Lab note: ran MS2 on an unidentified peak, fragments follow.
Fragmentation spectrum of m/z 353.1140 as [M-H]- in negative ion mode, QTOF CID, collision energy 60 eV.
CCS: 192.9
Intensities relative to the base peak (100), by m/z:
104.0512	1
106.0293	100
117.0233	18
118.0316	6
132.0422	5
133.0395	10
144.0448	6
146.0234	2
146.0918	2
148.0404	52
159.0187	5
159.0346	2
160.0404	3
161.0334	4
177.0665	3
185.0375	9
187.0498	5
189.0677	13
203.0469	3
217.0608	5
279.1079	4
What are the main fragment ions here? 148.0404 C8H6NO2-, 117.0233 C7H3NO-, 106.0293 C6H4NO-. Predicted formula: C19H18N2O5. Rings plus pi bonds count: 12. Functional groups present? carboxylic acid; amide; lactam; benzene ring. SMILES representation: O=C(O)CN(CCc1ccccc1)C(=O)c1ccc2c(c1)NC(=O)CO2.
